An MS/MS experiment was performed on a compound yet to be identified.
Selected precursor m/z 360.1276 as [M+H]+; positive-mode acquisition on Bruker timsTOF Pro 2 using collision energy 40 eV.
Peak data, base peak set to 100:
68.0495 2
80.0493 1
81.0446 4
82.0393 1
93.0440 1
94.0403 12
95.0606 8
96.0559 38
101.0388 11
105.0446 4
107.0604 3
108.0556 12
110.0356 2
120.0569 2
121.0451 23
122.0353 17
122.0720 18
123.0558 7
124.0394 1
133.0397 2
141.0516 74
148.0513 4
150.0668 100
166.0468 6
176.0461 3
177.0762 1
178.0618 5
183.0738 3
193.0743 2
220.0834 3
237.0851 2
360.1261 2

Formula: C17H15F2N5O2
Smiles: CC(c1noc(C2CC(=O)N(c3cn[nH]c3)C2)n1)c1c(F)cccc1F
